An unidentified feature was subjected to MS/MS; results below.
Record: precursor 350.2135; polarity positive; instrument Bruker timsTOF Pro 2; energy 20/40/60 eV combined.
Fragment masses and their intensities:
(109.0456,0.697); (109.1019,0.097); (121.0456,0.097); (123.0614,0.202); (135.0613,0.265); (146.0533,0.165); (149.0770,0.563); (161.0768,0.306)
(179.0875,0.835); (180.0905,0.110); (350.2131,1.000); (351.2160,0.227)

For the [M+H]+ case the neutral comes to 350.2135 - 1.0073 = 349.2062 Da.
My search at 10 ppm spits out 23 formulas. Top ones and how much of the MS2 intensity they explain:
C20H28FNO3 +2.6 ppm, 91%
C18H25F2N5 -4.5 ppm, 67%
C14H29FN5O2P +5.5 ppm, 36%
C13H25F2N7O2 +7.0 ppm, 36%
Chosen: C20H28FNO3. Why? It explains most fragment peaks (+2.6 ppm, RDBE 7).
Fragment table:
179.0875 C11H12FO+, loss of C9H17NO2
161.0768 C11H10F+, loss of C9H19NO3
149.0770 C10H10F+, loss of C10H19NO3
146.0533 C10H7F+, loss of C10H22NO3
135.0613 C9H8F+, loss of C11H21NO3
123.0614 C8H8F+, loss of C12H21NO3
121.0456 C8H6F+, loss of C12H23NO3
109.1019 C8H13+, loss of C12H16FNO3
109.0456 C7H6F+, loss of C13H23NO3; fluorobenzyl
Cleaved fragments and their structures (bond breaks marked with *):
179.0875 *C1(c2cccc(F)c2)CCOCC1
Solution: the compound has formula C20H28FNO3 and SMILES C1CC(C(=O)NCC2CCOC2C(C)C)(c2cccc(F)c2)CCO1.
